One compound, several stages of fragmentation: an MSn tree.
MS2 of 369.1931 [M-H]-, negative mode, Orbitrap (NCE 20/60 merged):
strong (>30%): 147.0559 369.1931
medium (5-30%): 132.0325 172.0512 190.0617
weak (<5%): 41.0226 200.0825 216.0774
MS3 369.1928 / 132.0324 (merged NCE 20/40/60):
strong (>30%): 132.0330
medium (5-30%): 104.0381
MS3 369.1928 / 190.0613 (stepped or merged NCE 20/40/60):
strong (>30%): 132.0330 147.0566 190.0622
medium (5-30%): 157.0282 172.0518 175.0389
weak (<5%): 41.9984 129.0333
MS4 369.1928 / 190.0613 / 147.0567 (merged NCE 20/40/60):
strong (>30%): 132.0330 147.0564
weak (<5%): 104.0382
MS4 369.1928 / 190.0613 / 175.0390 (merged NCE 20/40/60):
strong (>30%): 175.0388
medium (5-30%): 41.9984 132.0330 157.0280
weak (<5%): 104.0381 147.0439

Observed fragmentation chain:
C20H25N4O3-, minus C13H21N2O2 gives C7H4N2O-
C20H25N4O3-, minus C11H17NO gives C9H8N3O2-, minus CHNO gives C8H7N2O-
C20H25N4O3-, minus C11H17NO gives C9H8N3O2-, minus CH3 gives C8H5N3O2-
Question: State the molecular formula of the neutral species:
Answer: C20H26N4O3
Question: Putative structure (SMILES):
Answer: Cn1c(=O)[nH]c2ccc(C(=O)NC3CCN(C(=O)C4CCCCC4)C3)cc21
